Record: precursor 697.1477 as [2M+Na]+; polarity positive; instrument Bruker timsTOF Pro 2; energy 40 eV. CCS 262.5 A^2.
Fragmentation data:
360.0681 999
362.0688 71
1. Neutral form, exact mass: 337.0784
2. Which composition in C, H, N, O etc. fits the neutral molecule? C16H16FNO4S
